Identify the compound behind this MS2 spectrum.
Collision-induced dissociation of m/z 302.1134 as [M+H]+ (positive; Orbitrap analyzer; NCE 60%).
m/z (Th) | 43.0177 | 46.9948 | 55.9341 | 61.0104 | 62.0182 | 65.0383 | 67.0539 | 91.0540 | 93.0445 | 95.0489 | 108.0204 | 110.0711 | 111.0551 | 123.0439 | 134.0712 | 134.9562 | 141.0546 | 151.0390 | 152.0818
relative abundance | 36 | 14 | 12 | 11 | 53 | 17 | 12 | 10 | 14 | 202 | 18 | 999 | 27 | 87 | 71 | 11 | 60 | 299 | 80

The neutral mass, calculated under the [M+H]+ assumption, is 302.1134 - 1.0073 = 301.1061 Da.
Searched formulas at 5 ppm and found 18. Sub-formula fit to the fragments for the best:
C13H17F2N3OS +0.3 ppm, 94%
C15H15N3O4 -0.4 ppm, 95%
C9H16N7O3P +3.0 ppm, 95%
C12H16FN3O5 -4.2 ppm, 95%
Fragment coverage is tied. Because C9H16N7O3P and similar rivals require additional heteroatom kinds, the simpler C15H15N3O4 is chosen (-0.4 ppm; RDBE 10).
How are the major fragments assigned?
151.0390 C8H7O3+, loss of C7H9N3O
123.0439 C7H7O2+, loss of C8H9N3O2
95.0489 C6H7O+, loss of C9H9N3O3
43.0177 C2H3O+, loss of C13H13N3O3
Observed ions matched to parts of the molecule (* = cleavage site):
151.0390 *Oc1ccc(OC)cc1C(*)=O
123.0439 *Oc1ccc(OC)cc1*
Assigned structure COc1ccc(Oc2ncccc2NC(C)=O)c(C(N)=O)c1; molecular formula C15H15N3O4.
